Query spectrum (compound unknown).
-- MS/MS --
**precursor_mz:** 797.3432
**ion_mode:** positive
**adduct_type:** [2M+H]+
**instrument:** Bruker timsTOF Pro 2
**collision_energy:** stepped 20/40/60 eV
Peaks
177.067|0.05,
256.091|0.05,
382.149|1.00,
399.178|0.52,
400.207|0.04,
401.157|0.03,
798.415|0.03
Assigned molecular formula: C17H21F3N6O2. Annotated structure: CCN(CC1CCN(C(=O)c2ccnc3c(C(N)=O)cnn23)C1)CC(F)(F)F.
